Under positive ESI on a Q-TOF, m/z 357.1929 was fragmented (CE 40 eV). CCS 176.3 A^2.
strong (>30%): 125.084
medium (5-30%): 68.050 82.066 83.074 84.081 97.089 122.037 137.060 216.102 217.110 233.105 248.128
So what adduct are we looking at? [M+H]+. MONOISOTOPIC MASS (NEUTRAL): 356.1848. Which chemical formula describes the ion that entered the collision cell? C19H25N4O3+. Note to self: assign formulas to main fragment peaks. 248.128 C14H18NO3+, 137.060 C8H9O2+, 97.089 C6H11N+, 84.081 C5H10N+, 83.074 C5H9N+. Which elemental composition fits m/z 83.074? C5H9N+. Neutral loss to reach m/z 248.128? C5H7N3. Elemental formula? C19H24N4O3. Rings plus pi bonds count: 10. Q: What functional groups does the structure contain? amide; methoxy; benzene ring; pyrrolidine. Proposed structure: COc1ccccc1OCC(=O)N1CCCC1Cn1cc(C2CC2)nn1.
